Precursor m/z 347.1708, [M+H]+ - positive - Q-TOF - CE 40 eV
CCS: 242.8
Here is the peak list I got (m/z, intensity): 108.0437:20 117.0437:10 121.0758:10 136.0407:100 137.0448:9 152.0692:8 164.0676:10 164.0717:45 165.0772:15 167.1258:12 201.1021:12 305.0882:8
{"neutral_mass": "346.1641", "precursor_ion": "C17H23N4O4+", "fragments": "164.0717 C9H10NO2+, 136.0407 C7H6NO2+, 108.0437 C6H6NO+", "formula": "C17H22N4O4", "rdbe": "9", "groups": "amide, imide, urea, pyridine", "smiles": "CCOc1nc(C)ccc1C(=O)NCC1CCCC12NC(=O)NC2=O", "name": "N-({2,4-dioxo-1,3-diazaspiro[4.4]nonan-6-yl}methyl)-2-ethoxy-6-methylpyridine-3-carboxamide"}
